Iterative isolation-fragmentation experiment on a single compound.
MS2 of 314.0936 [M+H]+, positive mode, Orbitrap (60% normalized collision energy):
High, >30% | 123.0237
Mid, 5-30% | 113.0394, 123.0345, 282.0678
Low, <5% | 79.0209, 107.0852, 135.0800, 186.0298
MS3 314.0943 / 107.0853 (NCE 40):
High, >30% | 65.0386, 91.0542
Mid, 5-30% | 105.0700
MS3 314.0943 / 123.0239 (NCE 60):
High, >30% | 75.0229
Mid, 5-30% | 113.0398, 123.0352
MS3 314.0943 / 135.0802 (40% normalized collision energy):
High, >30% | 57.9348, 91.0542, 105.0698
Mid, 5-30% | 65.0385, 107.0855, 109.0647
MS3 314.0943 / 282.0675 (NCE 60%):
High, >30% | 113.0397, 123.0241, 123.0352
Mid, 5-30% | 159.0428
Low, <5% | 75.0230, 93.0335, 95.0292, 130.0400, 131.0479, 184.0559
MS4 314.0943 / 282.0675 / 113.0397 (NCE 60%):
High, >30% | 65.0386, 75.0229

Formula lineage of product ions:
C16H13FN3O3+, minus C9H9N3O2 gives C7H4FO+
C16H13FN3O3+, minus CH4O gives C15H9FN3O2+
Question: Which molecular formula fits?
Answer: C16H12FN3O3
Question: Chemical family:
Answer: Benzenoids > Benzene and substituted derivatives > Benzophenones
Question: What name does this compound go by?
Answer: Flubendazole
Question: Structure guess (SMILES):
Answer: COC(=O)Nc1nc2ccc(C(=O)c3ccc(F)cc3)cc2[nH]1
